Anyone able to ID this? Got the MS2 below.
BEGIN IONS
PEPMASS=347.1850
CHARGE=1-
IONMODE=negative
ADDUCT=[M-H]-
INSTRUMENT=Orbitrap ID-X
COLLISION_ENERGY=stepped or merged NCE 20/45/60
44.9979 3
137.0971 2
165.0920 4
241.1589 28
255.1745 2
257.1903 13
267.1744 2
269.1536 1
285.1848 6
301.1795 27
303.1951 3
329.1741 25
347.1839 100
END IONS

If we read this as [M-H]-, the neutral should be 347.1850 + 1.0073 = 348.1923 Da.
With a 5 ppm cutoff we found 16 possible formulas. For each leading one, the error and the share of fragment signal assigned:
C14H29N4O4P -1.1 ppm, 94%
C15H29ClN4O3 -1.6 ppm, 97%
C10H26F2N6O5 -2.9 ppm, 95%
C20H28O5 -4.0 ppm, 99%
Candidate C20H28O5 preferred (-4.0 ppm, RDBE 7); candidates such as C15H29ClN4O3 achieve the same coverage only with more heteroatom kinds.
Assigned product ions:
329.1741 C20H25O4-, loss of water (H2O)
301.1795 C19H25O3-, loss of formic acid (or H2O + CO) (CH2O2)
285.1848 C19H25O2-, loss of CH2O3
257.1903 C18H25O-, loss of C2H2O4
241.1589 C17H21O-, loss of C3H6O4
The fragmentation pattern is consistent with C=C1CC2(C(=O)O)CC1CCC2C1(C)CCCC2(C)C(=O)OC(O)C21, formula C20H28O5.
Configuration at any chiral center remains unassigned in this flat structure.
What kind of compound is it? Lipids and lipid-like molecules > Prenol lipids > Terpene lactones
